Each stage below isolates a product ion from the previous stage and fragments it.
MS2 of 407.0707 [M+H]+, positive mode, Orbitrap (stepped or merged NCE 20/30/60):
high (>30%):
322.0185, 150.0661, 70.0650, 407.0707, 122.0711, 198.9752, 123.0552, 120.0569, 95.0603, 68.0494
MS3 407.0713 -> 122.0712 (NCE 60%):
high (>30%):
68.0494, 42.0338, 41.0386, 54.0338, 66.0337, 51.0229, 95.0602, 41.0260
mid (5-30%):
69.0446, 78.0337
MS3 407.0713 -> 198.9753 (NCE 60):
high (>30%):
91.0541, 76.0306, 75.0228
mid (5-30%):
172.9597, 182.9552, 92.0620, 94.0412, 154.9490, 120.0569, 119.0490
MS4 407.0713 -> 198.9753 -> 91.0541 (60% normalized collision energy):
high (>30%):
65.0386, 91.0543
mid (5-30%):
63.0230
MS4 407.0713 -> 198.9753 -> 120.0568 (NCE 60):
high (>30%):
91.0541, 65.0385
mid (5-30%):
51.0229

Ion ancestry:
C17H20BrN4O3+ -(C11H12BrNO3)-> C6H8N3+
C17H20BrN4O3+ -(C9H12N4O2)-> C8H8BrO+ -(CHBrO)-> C7H7+
C17H20BrN4O3+ -(C9H12N4O2)-> C8H8BrO+ -(Br)-> C8H8O+
Give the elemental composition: C17H19BrN4O3. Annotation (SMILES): CC(Oc1ccc(Br)cc1)C(=O)Nc1cnn(CC(=O)NC2CC2)c1.
